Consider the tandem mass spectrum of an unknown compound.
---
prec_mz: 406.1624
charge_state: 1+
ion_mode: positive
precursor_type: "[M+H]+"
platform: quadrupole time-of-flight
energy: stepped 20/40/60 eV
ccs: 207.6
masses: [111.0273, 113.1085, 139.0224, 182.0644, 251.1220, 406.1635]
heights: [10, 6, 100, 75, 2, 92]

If [M+H]+ is correct, the neutral compound is 406.1624 - 1.0073 = 405.1551 Da.
Formula: C20H27N3O2S2, +1.6 ppm, RDBE 9 (one of 130 candidates at 10 ppm).
Breaking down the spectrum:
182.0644 C9H12NOS+, loss of C11H16N2OS
139.0224 C7H7OS+, loss of C13H21N3OS
113.1085 C6H13N2+, loss of C14H15NO2S2
111.0273 C6H7S+, loss of C14H21N3O2S
Fragment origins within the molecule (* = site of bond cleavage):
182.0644 *CCNC(=O)c1csc(C)c1C
113.1085 *CCN1CCN(*)CC1
Pretty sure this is Cc1scc(C(=O)NCCN2CCN(C(=O)c3csc(C)c3C)CC2)c1C - formula checks out as C20H27N3O2S2.
